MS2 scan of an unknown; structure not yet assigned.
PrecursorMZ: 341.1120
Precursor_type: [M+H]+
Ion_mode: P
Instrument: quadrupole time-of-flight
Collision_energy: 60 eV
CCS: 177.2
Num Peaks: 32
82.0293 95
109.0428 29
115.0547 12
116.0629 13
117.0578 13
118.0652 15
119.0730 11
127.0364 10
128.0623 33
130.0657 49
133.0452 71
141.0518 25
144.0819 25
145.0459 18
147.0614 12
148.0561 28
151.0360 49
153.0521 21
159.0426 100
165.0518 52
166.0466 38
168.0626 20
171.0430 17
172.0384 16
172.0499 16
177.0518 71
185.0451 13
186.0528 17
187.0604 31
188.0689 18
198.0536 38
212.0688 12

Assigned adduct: [M+H]+. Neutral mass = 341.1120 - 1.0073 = 340.1047 Da.
Accurate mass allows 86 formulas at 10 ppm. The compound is C16H15F3N2O3 (+3.7 ppm, 9 rings plus double bonds).
Product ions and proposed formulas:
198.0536 C10H7F3N+, loss of C6H9NO3
187.0604 C9H8F3N+, loss of C7H8NO3
177.0518 C8H8F3O+, loss of C8H8N2O2
166.0466 C9H6F2N+, loss of C7H10FNO3
159.0426 C8H6F3+, loss of C8H10N2O3
133.0452 C9H6F+, loss of C7H10F2N2O3
130.0657 C9H8N+, loss of C7H8F3NO3
128.0623 C10H8+, loss of C6H8F3N2O3
82.0293 C4H4NO+, loss of C12H12F3NO2
The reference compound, C(=O)(Cc1ccon1)N1CCOC(c2ccc(C(F)(F)F)cc2)C1, has the formula C16H15F3N2O3.
